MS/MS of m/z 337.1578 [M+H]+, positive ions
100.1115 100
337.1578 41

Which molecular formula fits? C17H24N2O3S
Molecular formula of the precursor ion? C17H25N2O3S+
Which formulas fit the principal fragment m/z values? 100.1115 C6H14N+
Annotated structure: CCN(CC)CCOC(=O)CC1(C)Sc2ccccc2NC1=O
MS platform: Orbitrap ID-X
Which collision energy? 20% (normalized)
